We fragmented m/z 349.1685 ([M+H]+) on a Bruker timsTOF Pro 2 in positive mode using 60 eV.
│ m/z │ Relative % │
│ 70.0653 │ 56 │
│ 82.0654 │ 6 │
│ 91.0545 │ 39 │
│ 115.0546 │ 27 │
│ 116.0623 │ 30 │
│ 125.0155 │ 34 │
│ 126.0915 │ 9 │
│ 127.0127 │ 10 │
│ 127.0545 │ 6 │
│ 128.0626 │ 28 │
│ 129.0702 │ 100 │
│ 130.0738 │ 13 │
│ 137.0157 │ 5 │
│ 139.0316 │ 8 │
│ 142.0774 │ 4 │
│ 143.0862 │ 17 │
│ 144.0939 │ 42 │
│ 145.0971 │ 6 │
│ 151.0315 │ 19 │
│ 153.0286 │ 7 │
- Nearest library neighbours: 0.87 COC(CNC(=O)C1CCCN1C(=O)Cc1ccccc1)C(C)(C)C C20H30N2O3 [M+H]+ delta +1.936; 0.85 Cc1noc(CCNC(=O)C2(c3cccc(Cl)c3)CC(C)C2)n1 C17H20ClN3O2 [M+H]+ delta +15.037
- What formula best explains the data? C19H25ClN2O2
- Assign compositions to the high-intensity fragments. 144.0939 C11H12+, 129.0702 C10H9+, 70.0653 C4H8N+
- Can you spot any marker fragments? 125.0155 = chlorobenzyl
- Canonical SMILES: C1C(C)CC1(C(=O)NCC1CCN(C)C(=O)C1)c1cccc(Cl)c1
- Record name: 1-(3-chlorophenyl)-3-methyl-N-[(1-methyl-2-oxopiperidin-4-yl)methyl]cyclobutane-1-carboxamide
